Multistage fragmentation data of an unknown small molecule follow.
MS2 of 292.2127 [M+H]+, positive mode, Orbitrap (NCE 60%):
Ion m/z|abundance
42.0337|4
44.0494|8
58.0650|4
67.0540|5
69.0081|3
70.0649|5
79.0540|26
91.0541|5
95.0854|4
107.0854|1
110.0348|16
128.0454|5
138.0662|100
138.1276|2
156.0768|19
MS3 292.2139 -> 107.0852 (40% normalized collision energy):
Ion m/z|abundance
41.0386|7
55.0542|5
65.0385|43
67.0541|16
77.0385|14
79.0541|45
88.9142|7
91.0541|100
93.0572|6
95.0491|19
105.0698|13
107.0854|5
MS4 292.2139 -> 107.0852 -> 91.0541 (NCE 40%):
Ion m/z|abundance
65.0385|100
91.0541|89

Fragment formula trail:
C15H26N5O+ -(C7H15N5O)-> C8H11+ -(CH4)-> C7H7+
Formula	C15H25N5O
Smiles	CCn1nc(C)c(C(=O)N2CCC3(CCCN3C)CC2)n1
